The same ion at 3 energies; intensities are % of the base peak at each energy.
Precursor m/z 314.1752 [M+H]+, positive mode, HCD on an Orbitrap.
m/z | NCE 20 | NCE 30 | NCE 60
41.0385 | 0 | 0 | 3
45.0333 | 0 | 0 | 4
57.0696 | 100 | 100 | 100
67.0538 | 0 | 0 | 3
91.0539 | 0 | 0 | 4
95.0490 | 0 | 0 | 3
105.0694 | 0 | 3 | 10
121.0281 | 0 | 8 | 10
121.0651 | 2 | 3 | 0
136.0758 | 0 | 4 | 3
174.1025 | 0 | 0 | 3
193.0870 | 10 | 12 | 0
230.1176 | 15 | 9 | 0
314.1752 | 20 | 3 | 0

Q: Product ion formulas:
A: 230.1176 C14H16NO2+, 121.0281 C7H5O2+, 105.0694 C8H9+, 57.0696 C4H9+
Q: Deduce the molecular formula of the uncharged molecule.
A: C19H23NO3
Q: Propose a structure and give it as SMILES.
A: CC(C)(C)C(=O)Nc1ccccc1OCCOc1ccccc1
